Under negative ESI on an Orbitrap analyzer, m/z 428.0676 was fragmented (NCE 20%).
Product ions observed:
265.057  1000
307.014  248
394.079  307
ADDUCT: [M-H]-
FORMULA: C19H19N5OS3
FRAGMENTS: 265.057 C11H13N4S2-
GROUPS: amide; thioether; benzene ring; thiophene; pyrimidine
SMILES: CSc1nc(NNC(=S)NC(=O)c2ccccc2)c2c3c(sc2n1)CCCC3
